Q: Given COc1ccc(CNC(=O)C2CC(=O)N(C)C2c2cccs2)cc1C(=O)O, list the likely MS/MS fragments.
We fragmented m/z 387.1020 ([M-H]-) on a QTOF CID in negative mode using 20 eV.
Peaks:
>30%:
180.049; 343.112
5-30%:
218.082; 387.102
<5%:
146.062
